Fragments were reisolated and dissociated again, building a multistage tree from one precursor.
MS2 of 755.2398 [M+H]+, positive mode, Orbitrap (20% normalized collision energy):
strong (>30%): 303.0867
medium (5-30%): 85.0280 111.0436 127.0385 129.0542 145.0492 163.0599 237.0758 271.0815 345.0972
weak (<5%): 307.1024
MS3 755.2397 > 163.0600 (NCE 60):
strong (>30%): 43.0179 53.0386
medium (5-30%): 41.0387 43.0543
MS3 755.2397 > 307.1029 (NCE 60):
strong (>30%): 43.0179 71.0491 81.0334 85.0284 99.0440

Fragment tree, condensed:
C34H43O19+ -(C28H32O14)-> C6H11O5+
C34H43O19+ -(C22H24O10)-> C12H19O9+
Q: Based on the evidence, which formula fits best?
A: C34H42O19
Q: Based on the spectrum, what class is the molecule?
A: Phenylpropanoids and polyketides > Flavonoids > Flavonoid glycosides
Q: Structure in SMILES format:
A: c1(C2CC(=O)c3c(O)cc(OC4OC(COC(=O)CC(C)(O)CC(=O)O)C(O)C(O)C4OC4OC(C)C(O)C(O)C4O)cc3O2)ccc(O)c(OC)c1
